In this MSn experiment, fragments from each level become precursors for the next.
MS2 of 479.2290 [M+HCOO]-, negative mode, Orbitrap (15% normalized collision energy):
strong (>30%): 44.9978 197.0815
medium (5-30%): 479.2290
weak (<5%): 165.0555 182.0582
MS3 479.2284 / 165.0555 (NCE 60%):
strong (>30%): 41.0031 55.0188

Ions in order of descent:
C25H35O9-, minus C16H26O6 gives C9H9O3-
- Neutral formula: C24H34O7
- Which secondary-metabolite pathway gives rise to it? Polyketides; Linear polyketides; Open-chain polyketides
- SMILES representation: COc1c(C)c(C(C)(O)C(O)C(C)=CC(C)=CC2(C)OC(C)C3(C)OC23)oc(=O)c1C
- Compound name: Verrucosidinol
- Organism(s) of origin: Penicillium aurantiogriseum
